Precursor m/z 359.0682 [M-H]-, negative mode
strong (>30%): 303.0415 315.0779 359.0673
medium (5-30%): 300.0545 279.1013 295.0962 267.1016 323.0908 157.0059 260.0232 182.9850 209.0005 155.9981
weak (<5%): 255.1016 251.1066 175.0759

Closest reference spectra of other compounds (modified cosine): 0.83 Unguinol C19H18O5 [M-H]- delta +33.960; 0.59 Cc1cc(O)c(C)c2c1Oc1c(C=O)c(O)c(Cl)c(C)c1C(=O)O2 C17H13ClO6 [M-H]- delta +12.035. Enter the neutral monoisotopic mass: 360.0765. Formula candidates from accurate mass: C13H9F5N6O (-0.9 ppm), C7H17ClF4N6O2S (-1.0 ppm), C13H17F4O5P (+1.4 ppm), C19H17ClO5 (-2.7 ppm), C8H18ClF4N4O3P (+3.8 ppm); 73 CHNOPSFCl formulas within 5 ppm. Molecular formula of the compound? C19H17ClO5. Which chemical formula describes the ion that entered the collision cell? C19H16ClO5-. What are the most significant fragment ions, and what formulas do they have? 315.0779 C18H16ClO3-, 303.0415 C16H12ClO4-, 300.0545 C17H13ClO3-. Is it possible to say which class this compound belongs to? Phenylpropanoids and polyketides / Depsides and depsidones. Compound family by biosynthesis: Polyketides / Aromatic polyketides. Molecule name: 2-Chlorounguinol. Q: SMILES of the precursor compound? c1(C)c(O)cc(C(C)=CC)c2c1OC(=O)c1c(cc(O)c(Cl)c1C)O2. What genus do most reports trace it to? Aspergillus. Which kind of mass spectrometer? Orbitrap ID-X. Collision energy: NCE 30.
